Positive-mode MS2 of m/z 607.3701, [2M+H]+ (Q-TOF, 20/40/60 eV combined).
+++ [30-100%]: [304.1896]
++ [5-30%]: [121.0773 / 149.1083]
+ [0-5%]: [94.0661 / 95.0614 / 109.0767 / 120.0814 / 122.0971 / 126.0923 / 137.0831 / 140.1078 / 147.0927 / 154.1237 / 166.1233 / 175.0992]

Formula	C14H21N7O
Fragments	304.1896 C14H22N7O+; 154.1237 C9H16NO+; 149.1083 C9H13N2+; 140.1078 C8H14NO+; 121.0773 C7H9N2+
Smiles	CC1CN(C2CCN(c3ccc4nnnn4n3)CC2)CCO1
Name	2-methyl-4-(1-{[1,2,3,4]tetrazolo[1,5-b]pyridazin-6-yl}piperidin-4-yl)morpholine
